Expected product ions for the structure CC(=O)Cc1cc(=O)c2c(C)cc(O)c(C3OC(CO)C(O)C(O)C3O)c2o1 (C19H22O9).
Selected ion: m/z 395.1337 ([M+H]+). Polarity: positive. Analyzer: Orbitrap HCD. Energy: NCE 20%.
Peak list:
mass/charge;rel_int;Annotation
245.0811;0.06;C14H13O4+
275.0918;0.40;C15H15O5+
299.0920;0.16;C17H15O5+
329.1024;0.15;C18H17O6+
341.1024;0.09;C19H17O6+
359.1125;0.19;C19H19O7+
377.1233;0.34;C19H21O8+
395.1338;1.00;C19H23O9+
